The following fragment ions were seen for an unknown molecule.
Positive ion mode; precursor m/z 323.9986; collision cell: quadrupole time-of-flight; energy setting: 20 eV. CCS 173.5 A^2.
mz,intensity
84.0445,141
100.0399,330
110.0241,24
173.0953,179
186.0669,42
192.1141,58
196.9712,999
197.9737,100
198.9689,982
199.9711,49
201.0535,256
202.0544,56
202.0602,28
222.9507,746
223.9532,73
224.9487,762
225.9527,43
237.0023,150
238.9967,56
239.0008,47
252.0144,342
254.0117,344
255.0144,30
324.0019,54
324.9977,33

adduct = [M+H]+
neutral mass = 322.9906
formula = C12H10BrN3O3
rdbe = 9
groups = carbamate; benzene ring; aryl bromide
smiles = CC1OC(=O)NC1c1nc(-c2ccc(Br)cc2)no1
